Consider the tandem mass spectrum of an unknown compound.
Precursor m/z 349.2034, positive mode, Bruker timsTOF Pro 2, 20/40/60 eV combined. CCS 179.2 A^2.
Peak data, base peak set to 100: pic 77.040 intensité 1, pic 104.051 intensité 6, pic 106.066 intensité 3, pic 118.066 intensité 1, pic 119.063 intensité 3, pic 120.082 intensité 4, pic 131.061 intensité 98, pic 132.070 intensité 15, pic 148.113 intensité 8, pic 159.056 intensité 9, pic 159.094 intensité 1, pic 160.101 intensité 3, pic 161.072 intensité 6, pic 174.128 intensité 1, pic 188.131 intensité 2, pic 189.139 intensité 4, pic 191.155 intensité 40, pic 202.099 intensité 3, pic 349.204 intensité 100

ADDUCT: [M+H]+
PRECURSOR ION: C21H25N4O+
FRAGMENTS: 191.155 C12H19N2+, 159.056 C9H7N2O+, 148.113 C10H14N+, 132.070 C8H8N2+, 131.061 C8H7N2+
FORMULA: C21H24N4O
RDBE: 12
SMILES: c1[nH]c2ncccc2c1CC(=O)N1CCN(c2ccccc2)CC1CC
